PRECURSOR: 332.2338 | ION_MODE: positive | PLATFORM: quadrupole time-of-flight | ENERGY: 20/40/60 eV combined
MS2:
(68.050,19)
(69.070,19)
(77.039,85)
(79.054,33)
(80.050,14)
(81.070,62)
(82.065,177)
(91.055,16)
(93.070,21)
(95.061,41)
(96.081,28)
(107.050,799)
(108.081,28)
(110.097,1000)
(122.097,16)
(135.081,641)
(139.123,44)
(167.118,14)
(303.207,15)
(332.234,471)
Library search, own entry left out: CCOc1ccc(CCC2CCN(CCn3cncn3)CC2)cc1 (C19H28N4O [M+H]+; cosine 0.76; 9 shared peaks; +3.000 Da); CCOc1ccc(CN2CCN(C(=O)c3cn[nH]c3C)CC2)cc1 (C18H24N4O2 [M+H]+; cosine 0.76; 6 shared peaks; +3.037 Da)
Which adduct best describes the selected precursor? [M+H]+
Formula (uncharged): C19H29N3O2
What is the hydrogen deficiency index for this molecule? 7
Top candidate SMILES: CCOc1ccc(CN(C)C(=O)CNC2CCNC23CCC3)cc1
